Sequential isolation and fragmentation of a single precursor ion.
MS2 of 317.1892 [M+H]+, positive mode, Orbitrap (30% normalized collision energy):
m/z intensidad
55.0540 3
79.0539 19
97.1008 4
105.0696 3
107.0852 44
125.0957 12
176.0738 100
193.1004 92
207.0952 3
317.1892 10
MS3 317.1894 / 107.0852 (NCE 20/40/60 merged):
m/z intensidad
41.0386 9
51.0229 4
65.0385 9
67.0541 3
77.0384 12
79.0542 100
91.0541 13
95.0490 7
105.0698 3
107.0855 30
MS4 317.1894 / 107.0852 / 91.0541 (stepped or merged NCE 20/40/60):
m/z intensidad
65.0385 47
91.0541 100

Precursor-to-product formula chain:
C15H29N2O3S+, minus C7H18N2O3S gives C8H11+, minus CH4 gives C7H7+
1. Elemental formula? C15H28N2O3S
2. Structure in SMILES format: CS(=O)(=O)N1CCC(CNC(=O)CCC2CCCC2)CC1
